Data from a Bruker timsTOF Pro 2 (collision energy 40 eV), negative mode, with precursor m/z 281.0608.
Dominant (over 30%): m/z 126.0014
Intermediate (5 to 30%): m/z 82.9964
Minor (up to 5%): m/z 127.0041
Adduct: [M-H]-
Formula: C12H14N2O4S
Fragments: 126.0014 C5H4NOS-, 82.9964 C4H3S-
Smiles: NC(=O)c1csc(C(=O)N2CCCC(C(=O)O)C2)c1
Name: 1-(4-carbamoylthiophene-2-carbonyl)piperidine-3-carboxylic acid
